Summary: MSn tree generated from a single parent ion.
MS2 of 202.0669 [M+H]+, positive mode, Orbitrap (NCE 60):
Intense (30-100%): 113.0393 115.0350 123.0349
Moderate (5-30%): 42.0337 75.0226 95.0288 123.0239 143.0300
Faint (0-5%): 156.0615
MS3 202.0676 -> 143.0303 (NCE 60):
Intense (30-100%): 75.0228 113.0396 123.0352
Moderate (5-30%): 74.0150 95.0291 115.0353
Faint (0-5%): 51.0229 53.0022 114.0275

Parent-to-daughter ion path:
C9H10F2NO2+ -(C2H5NO)-> C7H5F2O+
formula: C9H9F2NO2
smiles: C(=O)(O)C(NC)c1ccc(F)cc1F
